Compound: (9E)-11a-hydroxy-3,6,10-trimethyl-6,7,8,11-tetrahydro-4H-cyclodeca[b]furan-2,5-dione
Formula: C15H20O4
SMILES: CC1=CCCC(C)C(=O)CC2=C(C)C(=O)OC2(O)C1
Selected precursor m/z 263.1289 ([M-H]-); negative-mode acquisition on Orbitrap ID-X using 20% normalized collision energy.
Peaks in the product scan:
263.128 100 C15H19O4-
219.138 52 C14H19O2-
191.144 36 C13H19O-
125.024 19
137.097 17
245.117 16 C15H17O3-
201.128 12 C14H17O-
99.045 3
135.081 2
